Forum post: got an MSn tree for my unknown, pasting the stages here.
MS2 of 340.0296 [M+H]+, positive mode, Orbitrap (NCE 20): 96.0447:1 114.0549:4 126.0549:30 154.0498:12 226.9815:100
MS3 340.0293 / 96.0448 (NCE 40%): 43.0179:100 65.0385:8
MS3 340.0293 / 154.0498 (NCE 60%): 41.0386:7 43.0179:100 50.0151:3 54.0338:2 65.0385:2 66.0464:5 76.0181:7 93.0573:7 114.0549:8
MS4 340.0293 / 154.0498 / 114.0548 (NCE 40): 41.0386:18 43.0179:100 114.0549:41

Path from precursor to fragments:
C13H15BrN3O3+, minus C8H9BrN2O2 gives C5H6NO+
C13H15BrN3O3+, minus C6H7BrN2 gives C7H8NO3+, minus C2O gives C5H8NO2+
Chemical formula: C13H14BrN3O3
Translate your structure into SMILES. Cc1cc(COCC(=O)N(C)c2ccc(Br)cn2)no1
